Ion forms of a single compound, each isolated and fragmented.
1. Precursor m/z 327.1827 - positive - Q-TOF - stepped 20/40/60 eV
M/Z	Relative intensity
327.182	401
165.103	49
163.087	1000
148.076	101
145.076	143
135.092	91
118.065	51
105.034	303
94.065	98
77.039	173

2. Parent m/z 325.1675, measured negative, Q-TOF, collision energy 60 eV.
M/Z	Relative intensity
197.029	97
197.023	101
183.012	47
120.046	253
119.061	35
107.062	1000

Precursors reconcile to 326.1754 from 327.1827 as [M+H]+, 326.1748 from 325.1675 as [M-H]-.
- From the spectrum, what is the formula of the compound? C18H22N4O2
- Label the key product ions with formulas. from the [M-H]- precursor, 120.046 C7H6NO-, 119.061 C7H7N2-
- Resolved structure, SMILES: Cc1ncc(C(=O)NCCNC(=O)c2ccccc2)c(C(C)C)n1
